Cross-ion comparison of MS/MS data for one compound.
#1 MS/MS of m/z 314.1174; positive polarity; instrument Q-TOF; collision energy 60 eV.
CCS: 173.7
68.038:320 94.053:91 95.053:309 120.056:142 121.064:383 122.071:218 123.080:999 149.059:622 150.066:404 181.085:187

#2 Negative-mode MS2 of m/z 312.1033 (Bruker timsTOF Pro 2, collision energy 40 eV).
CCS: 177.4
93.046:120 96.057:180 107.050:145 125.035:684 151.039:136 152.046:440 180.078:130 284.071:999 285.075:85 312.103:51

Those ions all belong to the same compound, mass 313.1101 from 314.1174 as [M+H]+; 313.1106 from 312.1033 as [M-H]-.
Give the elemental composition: C13H19N3O4S. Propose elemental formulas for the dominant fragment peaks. from the [M-H]- precursor, 284.071 C11H14N3O4S-; 180.078 C8H10N3O2-; 152.046 C6H6N3O2-; 125.035 C5H5N2O2-; 96.057 C4H6N3-. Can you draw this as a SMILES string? C=CCCCS(=O)(=O)Nc1nc2n(c1C(=O)OC)CCC2.
